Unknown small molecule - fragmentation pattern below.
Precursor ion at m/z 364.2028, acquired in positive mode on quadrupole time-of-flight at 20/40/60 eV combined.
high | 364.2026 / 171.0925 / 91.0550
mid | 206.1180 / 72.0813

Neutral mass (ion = [M+H]+): 364.2028 - 1.0073 = 363.1955 Da.
Elemental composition C22H25N3O2 (+2.3 ppm, RDBE 12), picked from 41 formulas within 10 ppm.
Explained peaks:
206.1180 C12H16NO2+, loss of C10H10N2
171.0925 C11H11N2+, loss of C11H15NO2
91.0550 C7H7+, loss of C15H19N3O2; benzyl/tropylium
72.0813 C4H10N+, loss of C18H16N2O2
Confirmed: C(C1COc2ccccc2O1)N(CC)Cc1nccn1Cc1ccccc1 (C22H25N3O2).
